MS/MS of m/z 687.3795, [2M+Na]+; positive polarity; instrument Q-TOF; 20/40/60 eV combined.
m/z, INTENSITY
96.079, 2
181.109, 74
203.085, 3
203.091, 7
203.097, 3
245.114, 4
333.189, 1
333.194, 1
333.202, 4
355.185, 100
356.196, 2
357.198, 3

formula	C16H24N6O2
name	1-[(5-cyclohexyl-1,2,4-oxadiazol-3-yl)methyl]-3-[(1H-1,2,3-triazol-1-yl)methyl]pyrrolidin-3-ol
smiles	c1(CN2CCC(O)(Cn3ccnn3)C2)noc(C2CCCCC2)n1
